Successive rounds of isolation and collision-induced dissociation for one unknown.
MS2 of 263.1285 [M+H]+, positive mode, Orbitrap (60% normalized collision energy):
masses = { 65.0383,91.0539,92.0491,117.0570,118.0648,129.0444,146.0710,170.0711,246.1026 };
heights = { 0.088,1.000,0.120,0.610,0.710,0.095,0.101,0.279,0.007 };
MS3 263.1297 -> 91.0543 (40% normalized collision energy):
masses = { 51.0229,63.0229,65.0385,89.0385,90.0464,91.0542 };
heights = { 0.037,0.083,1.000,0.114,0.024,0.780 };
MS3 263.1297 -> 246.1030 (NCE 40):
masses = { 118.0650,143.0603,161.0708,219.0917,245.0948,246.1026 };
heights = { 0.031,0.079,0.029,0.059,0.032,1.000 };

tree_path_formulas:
C16H15N4+ -(C9H8N4)-> C7H7+
C16H15N4+ -(H3N)-> C16H12N3+
1. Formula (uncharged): C16H14N4
2. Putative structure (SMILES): c1cncc(C2CC2Nc2ncnc3ccccc23)c1
